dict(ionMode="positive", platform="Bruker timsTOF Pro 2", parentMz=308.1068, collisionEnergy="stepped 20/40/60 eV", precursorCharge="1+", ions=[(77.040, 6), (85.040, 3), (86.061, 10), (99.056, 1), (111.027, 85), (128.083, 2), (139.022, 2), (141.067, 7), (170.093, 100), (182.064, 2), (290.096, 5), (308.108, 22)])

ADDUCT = [M+H]+
NEUTRAL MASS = 307.0991
CANDIDATE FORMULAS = C14H17N3O3S (+1.5 ppm), C12H19F2N3S2 (+2.2 ppm), C19H14FNO2 (-4.3 ppm), C16H18ClNO3 (+6.5 ppm); 46 CHNOPSFCl formulas within 10 ppm
FORMULA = C14H17N3O3S
FRAGMENTS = 290.096 C14H16N3O2S+, 170.093 C7H12N3O2+, 141.067 C6H9N2O2+, 111.027 C6H7S+, 86.061 C4H8NO+
SMILES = c1cc(C(C)C(=O)N2CCOC(c3nnc(C)o3)C2)cs1
NAME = 1-[2-(5-methyl-1,3,4-oxadiazol-2-yl)morpholin-4-yl]-2-(thiophen-3-yl)propan-1-one
